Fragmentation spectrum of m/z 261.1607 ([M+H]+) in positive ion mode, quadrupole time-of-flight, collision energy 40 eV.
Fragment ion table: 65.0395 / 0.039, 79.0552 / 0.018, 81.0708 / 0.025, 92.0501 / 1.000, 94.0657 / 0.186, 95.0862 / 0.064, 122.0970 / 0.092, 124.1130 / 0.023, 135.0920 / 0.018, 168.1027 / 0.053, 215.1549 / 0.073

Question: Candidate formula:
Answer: C15H20N2O2
Question: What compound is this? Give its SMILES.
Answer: c1ccc(CN2C(C(=O)O)CC3CCCCC32)cn1
